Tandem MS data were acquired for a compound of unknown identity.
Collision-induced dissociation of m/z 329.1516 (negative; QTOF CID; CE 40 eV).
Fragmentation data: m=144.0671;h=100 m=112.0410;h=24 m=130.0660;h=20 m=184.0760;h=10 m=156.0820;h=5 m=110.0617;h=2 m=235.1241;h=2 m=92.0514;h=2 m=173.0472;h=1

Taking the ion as [M-H]-, the neutral mass is 329.1516 + 1.0073 = 330.1589 Da.
Formula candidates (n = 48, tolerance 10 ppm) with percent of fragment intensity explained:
C11H22N8O2S +0.7 ppm, 93%
C18H22N2O4 +2.8 ppm, 100%
C12H23N6O3P +5.9 ppm, 99%
C11H19FN8O3 +7.5 ppm, 99%
Taking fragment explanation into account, C18H22N2O4 ranks highest (+2.8 ppm; RDBE 9).
Annotated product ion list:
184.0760 C12H10NO-, loss of C6H11NO3
156.0820 C11H10N-, loss of C7H11NO4
144.0671 C6H10NO3-, loss of C12H11NO
130.0660 C9H8N-, loss of C9H13NO4
112.0410 C5H6NO2-, loss of C13H15NO2
ID: COC1CC(C(=O)O)N(C(=O)CCc2c[nH]c3c(C)cccc23)C1  FORMULA: C18H22N2O4
